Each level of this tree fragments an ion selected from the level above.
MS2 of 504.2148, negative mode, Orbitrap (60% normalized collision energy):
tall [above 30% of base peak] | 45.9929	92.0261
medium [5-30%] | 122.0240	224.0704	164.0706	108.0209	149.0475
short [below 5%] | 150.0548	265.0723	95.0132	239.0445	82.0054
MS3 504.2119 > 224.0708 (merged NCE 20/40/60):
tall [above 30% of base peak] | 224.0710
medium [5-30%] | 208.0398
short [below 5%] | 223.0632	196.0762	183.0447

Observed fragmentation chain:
C28H30N3O6- -(C14H20N2O4)-> C14H10NO2-
{"adduct": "[M-H]-", "formula": "C28H31N3O6", "class": "Piperidines / Benzylpiperidines", "smiles": "COC(=O)C1=C(C)NC(C)=C(C(=O)OC2CCCN(Cc3ccccc3)C2)C1c1cccc([N+](=O)[O-])c1", "name": "Benidipine"}
